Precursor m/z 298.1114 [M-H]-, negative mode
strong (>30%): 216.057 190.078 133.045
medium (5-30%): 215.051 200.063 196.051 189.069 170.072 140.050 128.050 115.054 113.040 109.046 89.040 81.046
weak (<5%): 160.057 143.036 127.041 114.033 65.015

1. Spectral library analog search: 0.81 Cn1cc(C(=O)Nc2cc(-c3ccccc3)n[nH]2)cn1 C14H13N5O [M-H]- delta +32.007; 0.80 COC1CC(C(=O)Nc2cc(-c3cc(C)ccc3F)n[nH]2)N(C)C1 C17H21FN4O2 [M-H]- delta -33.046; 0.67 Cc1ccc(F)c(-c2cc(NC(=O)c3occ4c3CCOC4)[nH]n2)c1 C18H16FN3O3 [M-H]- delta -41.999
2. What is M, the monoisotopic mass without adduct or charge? 299.1182
3. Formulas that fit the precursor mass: C15H14FN5O (+1.5 ppm), C10H23ClN3O3P (+7.1 ppm), C12H18FN5OS (-9.8 ppm), C10H21NO9 (-9.9 ppm); 30 CHNOPSFCl formulas within 10 ppm
4. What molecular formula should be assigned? C15H14FN5O
5. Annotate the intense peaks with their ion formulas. 216.057 C11H7FN3O-; 196.051 C11H6N3O-; 190.078 C10H9FN3-; 170.072 C10H8N3-; 109.046 C7H6F-
6. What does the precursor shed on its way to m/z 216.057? C4H6N2
7. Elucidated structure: Cc1ccc(F)c(-c2cc(NC(=O)c3cnn(C)c3)[nH]n2)c1
8. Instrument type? Bruker timsTOF Pro 2
9. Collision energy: 60 eV
10. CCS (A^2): 174.9
